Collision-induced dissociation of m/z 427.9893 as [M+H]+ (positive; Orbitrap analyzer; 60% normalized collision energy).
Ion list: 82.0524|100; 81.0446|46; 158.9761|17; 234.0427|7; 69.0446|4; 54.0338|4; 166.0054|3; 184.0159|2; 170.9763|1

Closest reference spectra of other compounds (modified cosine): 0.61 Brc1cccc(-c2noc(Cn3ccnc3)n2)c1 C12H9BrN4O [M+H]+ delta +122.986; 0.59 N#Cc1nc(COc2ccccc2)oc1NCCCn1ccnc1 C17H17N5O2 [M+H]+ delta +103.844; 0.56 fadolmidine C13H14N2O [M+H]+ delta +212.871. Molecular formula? C18H13Cl4N3O. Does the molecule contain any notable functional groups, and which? benzene ring; imidazole; aryl chloride. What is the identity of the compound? oxiconazole. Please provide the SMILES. Clc1ccc(CON=C(Cn2ccnc2)c2ccc(Cl)cc2Cl)c(Cl)c1.
